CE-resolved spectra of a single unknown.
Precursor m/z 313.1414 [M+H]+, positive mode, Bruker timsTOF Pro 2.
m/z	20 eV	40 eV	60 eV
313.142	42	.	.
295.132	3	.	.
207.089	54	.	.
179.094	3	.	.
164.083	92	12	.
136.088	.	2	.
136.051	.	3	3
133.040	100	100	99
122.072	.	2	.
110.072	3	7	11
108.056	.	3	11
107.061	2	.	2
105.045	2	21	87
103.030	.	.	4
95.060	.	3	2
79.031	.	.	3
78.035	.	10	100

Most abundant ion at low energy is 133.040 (C7H5N2O+); at high energy it is 78.035 (C5H4N+).
1. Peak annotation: 207.089 C9H11N4O2+; 164.083 C8H10N3O+; 133.040 C7H5N2O+; 110.072 C5H8N3+; 108.056 C5H6N3+; 105.045 C6H5N2+; 78.035 C5H4N+
2. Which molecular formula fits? C15H16N6O2
3. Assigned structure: Cn1cc(N2CCC(NC(=O)c3cc(C#N)cn3C)C2=O)cn1
